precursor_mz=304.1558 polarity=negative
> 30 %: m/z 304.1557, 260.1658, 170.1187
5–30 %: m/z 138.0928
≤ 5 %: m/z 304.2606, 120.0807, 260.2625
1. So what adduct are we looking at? [M-H]-
2. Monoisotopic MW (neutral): 305.1627
3. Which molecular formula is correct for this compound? C17H23NO4
4. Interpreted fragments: 260.1658 C16H22NO2-; 170.1187 C9H16NO2-; 138.0928 C8H12NO-
5. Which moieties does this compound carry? carboxylic acid, amide, methoxy, benzene ring
6. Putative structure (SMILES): COC(C(=O)NCc1ccc(C(=O)O)cc1)C1CCCCC1
7. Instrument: Bruker timsTOF Pro 2
8. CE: stepped 20/40/60 eV
9. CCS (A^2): 191.0
